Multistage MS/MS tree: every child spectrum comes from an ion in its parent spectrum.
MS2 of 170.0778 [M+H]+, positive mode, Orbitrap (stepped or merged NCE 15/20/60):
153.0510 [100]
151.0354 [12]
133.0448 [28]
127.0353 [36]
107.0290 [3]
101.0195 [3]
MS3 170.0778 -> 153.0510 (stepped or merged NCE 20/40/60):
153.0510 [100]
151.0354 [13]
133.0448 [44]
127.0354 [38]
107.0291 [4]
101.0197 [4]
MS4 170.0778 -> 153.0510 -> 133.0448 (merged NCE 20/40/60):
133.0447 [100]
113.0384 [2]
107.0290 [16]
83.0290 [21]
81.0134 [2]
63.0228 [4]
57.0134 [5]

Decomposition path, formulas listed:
C9H10F2N+ -(H3N)-> C9H7F2+ -(FH)-> C9H6F+
formula	C9H9F2N
smiles	c1c(C2CC2N)ccc(F)c1F
